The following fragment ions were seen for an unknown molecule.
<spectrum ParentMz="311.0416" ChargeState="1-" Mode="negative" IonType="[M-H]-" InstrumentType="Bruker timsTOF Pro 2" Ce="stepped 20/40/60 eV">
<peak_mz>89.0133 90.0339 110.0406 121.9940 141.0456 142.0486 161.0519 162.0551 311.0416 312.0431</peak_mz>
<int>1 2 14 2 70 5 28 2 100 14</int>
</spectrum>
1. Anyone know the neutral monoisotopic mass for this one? 312.0481
2. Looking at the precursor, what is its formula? C15H8FN4OS-
3. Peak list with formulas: 161.0519 C9H6FN2-, 141.0456 C9H5N2-
4. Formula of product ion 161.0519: C9H6FN2-
5. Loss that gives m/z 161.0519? C6H2N2OS
6. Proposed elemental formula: C15H9FN4OS
7. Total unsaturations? 13
8. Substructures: amide, nitrile, benzene ring, thiophene, pyrazole, aryl fluoride
9. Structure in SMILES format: N#Cc1ccsc1NC(=O)c1ccn(-c2ccccc2F)n1
10. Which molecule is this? N-(3-cyanothiophen-2-yl)-1-(2-fluorophenyl)-1H-pyrazole-3-carboxamide
